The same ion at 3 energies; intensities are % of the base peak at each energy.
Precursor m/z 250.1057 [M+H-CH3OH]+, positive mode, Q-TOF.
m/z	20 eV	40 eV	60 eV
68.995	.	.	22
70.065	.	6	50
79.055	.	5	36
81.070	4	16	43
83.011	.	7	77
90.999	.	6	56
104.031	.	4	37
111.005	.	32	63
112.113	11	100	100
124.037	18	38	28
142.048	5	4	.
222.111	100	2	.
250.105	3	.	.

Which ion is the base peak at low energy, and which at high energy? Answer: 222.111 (C10H15F3NO+) and 112.113 (C7H14N+), respectively.
1. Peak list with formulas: 222.111 C10H15F3NO+; 124.037 C4H5F3N+; 112.113 C7H14N+; 111.005 C3H2F3O+; 104.031 C4H4F2N+; 90.999 C3HF2O+; 83.011 C2H2F3+; 81.070 C6H9+
2. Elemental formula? C12H18F3NO3
3. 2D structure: COC(=O)C1(N(C)C(=O)CC(F)(F)F)CCCCC1
